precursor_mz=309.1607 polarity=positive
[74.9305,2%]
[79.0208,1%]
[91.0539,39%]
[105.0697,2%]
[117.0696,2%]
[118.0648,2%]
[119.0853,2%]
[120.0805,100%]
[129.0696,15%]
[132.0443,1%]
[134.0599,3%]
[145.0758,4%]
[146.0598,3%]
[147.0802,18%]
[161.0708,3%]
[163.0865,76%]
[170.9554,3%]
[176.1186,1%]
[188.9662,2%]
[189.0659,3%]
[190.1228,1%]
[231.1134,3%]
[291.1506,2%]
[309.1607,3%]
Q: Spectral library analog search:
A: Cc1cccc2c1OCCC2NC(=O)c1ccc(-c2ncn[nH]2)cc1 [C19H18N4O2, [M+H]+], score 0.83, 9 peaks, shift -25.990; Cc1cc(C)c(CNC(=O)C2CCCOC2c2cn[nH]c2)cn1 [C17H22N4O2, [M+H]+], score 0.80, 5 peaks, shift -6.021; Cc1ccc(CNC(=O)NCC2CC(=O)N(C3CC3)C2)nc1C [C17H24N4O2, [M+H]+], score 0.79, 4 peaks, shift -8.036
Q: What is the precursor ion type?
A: [M+H]+
Q: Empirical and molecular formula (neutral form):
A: C19H20N2O2
Q: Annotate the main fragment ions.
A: 163.0865 C9H11N2O+; 161.0708 C9H9N2O+; 147.0802 C10H11O+; 145.0758 C9H9N2+; 129.0696 C10H9+; 120.0805 C8H10N+; 91.0539 C7H7+
Q: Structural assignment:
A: O=C(CCCc1ccccc1)Nc1ccc2c(c1)C(=O)NCC2
Q: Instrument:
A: Orbitrap ID-X
Q: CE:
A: 45% (normalized)
